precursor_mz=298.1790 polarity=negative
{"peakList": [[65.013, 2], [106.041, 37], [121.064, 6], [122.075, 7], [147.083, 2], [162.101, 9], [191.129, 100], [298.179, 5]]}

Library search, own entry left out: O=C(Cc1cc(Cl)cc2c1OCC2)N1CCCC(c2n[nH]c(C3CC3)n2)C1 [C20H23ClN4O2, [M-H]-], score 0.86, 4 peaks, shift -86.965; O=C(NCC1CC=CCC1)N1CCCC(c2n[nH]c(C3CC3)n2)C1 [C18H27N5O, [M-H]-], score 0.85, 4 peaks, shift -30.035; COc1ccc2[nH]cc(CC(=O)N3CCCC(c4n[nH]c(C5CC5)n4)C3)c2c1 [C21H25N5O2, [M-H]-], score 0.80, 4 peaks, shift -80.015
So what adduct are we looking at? [M-H]-
Based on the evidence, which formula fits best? C15H21N7
Annotate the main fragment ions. 191.129 C10H15N4-, 121.064 C6H7N3-, 106.041 C5H4N3-
RDBE: 9
Q: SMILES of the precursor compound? Cc1cc(N2CCCC(c3n[nH]c(C4CC4)n3)C2)nc(N)n1
Instrument: Bruker timsTOF Pro 2
Energy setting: 40 eV
CCS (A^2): 183.3
